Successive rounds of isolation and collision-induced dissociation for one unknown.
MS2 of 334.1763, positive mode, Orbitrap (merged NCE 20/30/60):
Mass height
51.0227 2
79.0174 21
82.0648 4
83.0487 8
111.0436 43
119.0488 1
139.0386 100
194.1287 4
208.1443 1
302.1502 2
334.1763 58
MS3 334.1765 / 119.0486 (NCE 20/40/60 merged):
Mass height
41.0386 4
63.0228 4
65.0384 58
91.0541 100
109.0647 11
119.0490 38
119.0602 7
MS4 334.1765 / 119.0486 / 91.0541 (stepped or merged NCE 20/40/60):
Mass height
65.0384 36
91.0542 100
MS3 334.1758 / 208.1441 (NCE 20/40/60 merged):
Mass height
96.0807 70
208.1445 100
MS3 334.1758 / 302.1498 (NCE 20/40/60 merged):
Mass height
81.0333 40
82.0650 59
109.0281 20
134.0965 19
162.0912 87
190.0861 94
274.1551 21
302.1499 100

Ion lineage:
C17H24N3O4+, minus C9H17N3O3 gives C8H7O+, minus CO gives C7H7+
C17H24N3O4+, minus C6H6O3 gives C11H18N3O+
C17H24N3O4+, minus CH4O gives C16H20N3O3+
Question: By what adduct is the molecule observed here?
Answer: [M+H]+
Question: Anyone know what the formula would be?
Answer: C17H23N3O4
Question: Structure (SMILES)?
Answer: COC(=O)c1ccc(CN2CCC(c3nnc(C(C)C)o3)CC2)o1
